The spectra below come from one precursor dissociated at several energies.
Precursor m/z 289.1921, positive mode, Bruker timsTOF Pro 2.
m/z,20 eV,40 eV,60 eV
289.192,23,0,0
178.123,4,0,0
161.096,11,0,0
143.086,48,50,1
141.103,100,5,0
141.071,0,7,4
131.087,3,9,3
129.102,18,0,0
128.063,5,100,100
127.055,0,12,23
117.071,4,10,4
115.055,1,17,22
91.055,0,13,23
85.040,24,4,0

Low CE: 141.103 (C7H13N2O+) most intense. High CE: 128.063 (C10H8+) most intense.
Adduct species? [M+H]+
Fragment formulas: 161.096 C11H13O+, 143.086 C11H11+, 141.103 C7H13N2O+, 129.102 C6H13N2O+, 128.063 C10H8+, 127.055 C10H7+, 117.071 C9H9+, 115.055 C9H7+
Elemental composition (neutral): C17H24N2O2
In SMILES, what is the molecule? CC1CC1CNC(=O)NCC1CCOC1c1ccccc1
